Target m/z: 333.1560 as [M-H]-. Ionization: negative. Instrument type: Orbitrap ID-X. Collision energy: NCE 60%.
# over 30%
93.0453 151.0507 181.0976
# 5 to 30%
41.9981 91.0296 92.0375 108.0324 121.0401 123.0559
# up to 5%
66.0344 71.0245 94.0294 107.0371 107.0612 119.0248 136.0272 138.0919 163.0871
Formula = C16H22N4O4
Smiles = COC(=O)c1cccc(NC(=O)CNC2(C(N)=O)CCCCC2)n1
